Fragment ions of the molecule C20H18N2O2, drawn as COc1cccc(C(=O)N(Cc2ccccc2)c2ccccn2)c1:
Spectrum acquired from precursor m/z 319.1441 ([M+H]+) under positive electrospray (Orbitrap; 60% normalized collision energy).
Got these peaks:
mz,intensity
65.0382,24
91.0538,999
95.0487,23
96.0439,101
121.0392,45
125.0592,62
135.0436,93
135.0551,21
165.0695,58
193.0644,30
194.0721,44
210.0671,51
225.0905,20
